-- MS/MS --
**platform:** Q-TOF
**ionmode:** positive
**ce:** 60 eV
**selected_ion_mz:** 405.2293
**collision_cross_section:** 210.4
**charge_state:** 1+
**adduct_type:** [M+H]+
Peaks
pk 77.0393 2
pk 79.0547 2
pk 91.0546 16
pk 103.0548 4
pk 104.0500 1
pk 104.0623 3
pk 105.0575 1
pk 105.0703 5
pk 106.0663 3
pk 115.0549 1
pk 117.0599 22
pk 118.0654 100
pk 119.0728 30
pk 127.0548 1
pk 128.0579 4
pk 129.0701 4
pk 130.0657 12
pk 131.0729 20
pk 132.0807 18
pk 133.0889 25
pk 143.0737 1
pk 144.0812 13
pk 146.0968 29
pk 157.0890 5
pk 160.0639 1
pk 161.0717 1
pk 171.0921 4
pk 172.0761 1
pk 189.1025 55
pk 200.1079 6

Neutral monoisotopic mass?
404.2212
Which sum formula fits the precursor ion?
C24H29N4O2+
Interpreted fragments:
189.1025 C11H13N2O+; 146.0968 C10H12N+; 133.0889 C9H11N+; 132.0807 C9H10N+; 131.0729 C9H9N+; 119.0728 C8H9N+; 118.0654 C8H8N+; 91.0546 C7H7+
State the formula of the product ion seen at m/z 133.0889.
C9H11N+
Neutral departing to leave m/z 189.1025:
C13H16N2O
Is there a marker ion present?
91.0546 = benzyl/tropylium
Give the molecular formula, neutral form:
C24H28N4O2
Degree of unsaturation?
13
Substructures:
amide; urea; benzene ring; indole
SMILES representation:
c1cc(C(C)(C)C)cc2cc(C(=O)NC(C)c3cccc(N4CCNC4=O)c3)[nH]c12
